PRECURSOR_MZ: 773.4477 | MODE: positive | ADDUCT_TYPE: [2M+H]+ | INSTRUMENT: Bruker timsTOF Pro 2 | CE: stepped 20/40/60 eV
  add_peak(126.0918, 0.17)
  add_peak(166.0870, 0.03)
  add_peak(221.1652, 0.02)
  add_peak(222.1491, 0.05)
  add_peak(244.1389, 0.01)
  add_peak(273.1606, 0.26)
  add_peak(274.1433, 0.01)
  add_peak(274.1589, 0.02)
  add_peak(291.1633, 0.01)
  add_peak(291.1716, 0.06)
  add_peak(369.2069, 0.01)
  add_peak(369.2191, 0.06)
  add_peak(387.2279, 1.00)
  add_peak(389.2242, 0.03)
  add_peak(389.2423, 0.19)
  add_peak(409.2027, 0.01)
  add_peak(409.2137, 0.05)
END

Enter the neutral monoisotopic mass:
386.2206
Formula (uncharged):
C22H30N2O4
Top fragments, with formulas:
387.2279 C22H31N2O4+; 369.2191 C22H29N2O3+; 291.1716 C16H23N2O3+; 273.1606 C16H21N2O2+; 222.1491 C13H20NO2+; 166.0870 C9H12NO2+; 126.0918 C7H12NO+
Q: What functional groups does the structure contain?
carboxylic acid, amide, benzene ring
Predicted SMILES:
O=C(NCC(C(=O)O)c1ccccc1)C1CCC(NC(=O)C2CCCC2)CC1
Name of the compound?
3-[(4-cyclopentaneamidocyclohexyl)formamido]-2-phenylpropanoic acid
